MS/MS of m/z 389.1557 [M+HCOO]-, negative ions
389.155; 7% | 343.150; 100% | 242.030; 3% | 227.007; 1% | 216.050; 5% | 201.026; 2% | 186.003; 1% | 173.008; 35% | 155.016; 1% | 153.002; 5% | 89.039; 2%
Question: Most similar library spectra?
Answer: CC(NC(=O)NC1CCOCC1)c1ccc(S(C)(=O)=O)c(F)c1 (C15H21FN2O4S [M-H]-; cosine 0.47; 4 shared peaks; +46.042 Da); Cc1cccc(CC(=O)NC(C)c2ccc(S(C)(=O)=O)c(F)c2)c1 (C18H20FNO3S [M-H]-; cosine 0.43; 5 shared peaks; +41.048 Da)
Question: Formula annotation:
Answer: C16H25FN2O3S
Question: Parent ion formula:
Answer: C17H26FN2O5S-
Question: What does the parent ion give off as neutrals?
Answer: CH2O2 (formic acid from the adduct) to 343.150
Question: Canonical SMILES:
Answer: CCC(C)(CC)NC(=O)NC(C)c1ccc(S(C)(=O)=O)c(F)c1
Question: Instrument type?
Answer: Bruker timsTOF Pro 2
Question: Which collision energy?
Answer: 20/40/60 eV combined
Question: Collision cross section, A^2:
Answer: 192.8
